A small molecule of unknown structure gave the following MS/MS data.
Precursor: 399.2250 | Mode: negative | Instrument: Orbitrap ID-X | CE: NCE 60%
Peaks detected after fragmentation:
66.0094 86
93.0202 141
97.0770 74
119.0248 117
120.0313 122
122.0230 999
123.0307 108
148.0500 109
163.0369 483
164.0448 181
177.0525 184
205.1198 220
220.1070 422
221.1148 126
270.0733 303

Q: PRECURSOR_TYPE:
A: [M-H]-
Q: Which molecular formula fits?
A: C19H28N8O2
Q: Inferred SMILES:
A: CCCCNc1nc(N)c2[nH]c(=O)n(Cc3ccc(OCCN(C)C)nc3)c2n1
